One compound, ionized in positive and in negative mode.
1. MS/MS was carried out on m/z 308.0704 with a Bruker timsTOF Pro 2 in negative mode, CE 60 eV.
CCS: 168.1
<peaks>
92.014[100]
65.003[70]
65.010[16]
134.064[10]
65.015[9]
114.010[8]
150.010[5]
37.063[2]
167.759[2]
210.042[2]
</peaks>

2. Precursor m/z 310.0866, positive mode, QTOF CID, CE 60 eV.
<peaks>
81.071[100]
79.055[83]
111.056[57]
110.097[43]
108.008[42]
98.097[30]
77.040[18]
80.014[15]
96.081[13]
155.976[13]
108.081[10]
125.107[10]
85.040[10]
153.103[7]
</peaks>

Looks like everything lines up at 309.0777 from 308.0704 as [M-H]-, 309.0793 from 310.0866 as [M+H]+ neutral.
Q: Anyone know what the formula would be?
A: C13H15N3O4S
Q: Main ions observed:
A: from the [M+H]+ precursor, 111.056 C5H7N2O+; 110.097 C7H12N+; 98.097 C6H12N+; 81.071 C6H9+; 79.055 C6H7+
Q: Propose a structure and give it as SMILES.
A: N#Cc1ccc(S(=O)(=O)N2CC(=O)NC3CCCCC32)o1
Q: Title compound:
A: 5-[(3-oxo-decahydroquinoxalin-1-yl)sulfonyl]furan-2-carbonitrile
